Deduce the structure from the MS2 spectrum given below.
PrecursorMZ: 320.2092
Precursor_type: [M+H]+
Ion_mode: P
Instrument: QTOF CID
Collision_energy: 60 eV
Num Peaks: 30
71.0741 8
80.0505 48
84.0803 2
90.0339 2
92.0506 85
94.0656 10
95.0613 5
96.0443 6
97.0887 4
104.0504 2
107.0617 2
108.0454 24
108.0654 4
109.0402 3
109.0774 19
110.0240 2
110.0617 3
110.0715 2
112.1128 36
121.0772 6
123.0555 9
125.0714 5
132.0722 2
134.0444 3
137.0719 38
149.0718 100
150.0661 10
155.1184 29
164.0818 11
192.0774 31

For [M+H]+ the neutral molecule weighs 320.2092 - 1.0073 = 319.2019.
We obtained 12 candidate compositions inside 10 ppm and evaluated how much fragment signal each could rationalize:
C16H25N5O2 +3.4 ppm, 99%
C11H26ClN9 +6.1 ppm, 53%
C11H23F2N9 -7.9 ppm, 90%
C21H25N3 -9.2 ppm, 45%
Fragment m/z 192.0774 (C9H10N3O2+) is derivable from C16H25N5O2 only; C11H23F2N9 lacks the atoms for it.
Fragment-based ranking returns C16H25N5O2; error = +3.4 ppm, RDBE = 7.
MS2 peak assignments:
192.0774 C9H10N3O2+, loss of C7H16N2
155.1184 C8H15N2O+, loss of C8H11N3O
149.0718 C8H9N2O+, loss of C8H17N3O
137.0719 C7H9N2O+, loss of C9H17N3O
112.1128 C7H14N+, loss of C9H12N4O2
92.0506 C6H6N+, loss of C10H20N4O2
80.0505 C5H6N+, loss of C11H20N4O2
Annotation: CN(C)C1CCC(NC(=O)N2CCc3c(ncn(C)c3=O)C2)C1, C16H25N5O2
